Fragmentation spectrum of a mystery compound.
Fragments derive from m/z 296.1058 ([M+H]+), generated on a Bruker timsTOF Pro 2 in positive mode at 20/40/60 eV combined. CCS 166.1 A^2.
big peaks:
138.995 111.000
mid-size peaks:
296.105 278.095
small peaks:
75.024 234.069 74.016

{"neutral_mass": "295.0975", "precursor_ion": "C15H19ClNO3+", "formula": "C15H18ClNO3", "groups": "carboxylic acid, amide, benzene ring, piperidine, aryl chloride", "smiles": "O=C(O)CCC1CCCN(C(=O)c2cccc(Cl)c2)C1", "name": "3-[1-(3-chlorobenzoyl)piperidin-3-yl]propanoic acid"}
